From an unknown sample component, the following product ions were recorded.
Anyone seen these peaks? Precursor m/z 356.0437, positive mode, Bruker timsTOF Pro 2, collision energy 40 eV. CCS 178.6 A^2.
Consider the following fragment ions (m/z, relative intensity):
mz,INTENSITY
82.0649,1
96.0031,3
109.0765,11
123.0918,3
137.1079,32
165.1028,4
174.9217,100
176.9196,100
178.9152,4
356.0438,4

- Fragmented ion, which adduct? [M+H]+
- So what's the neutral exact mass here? 355.0354
- Give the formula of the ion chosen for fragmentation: C14H19BrN3OS+
- What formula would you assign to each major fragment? 174.9217 C5H4BrS+, 165.1028 C9H13N2O+, 137.1079 C8H13N2+, 123.0918 C7H11N2+, 109.0765 C6H9N2+, 96.0031 C5H4S+
- State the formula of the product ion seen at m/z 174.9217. C5H4BrS+
- Which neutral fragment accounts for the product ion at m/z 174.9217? C9H15N3O
- What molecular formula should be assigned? C14H18BrN3OS
- How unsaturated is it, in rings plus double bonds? 7
- Which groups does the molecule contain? amide, thiophene, pyrazole, aryl bromide
- SMILES: CCn1nc(C)c(CC(=O)NCc2cc(Br)cs2)c1C
